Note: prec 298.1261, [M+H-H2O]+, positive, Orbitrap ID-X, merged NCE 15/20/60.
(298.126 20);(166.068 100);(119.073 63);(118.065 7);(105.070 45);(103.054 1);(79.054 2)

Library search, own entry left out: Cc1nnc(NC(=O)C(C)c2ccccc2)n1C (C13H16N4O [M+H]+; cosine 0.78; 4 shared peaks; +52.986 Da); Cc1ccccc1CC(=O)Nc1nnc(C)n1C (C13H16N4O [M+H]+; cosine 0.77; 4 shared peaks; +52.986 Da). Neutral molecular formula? C18H21NO2S. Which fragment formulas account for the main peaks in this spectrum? 166.068 C9H12NS+; 119.073 C8H9N+; 118.065 C8H8N+; 105.070 C8H9+. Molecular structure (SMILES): CSc1ccc(C(O)CNC(=O)Cc2cccc(C)c2)cc1.
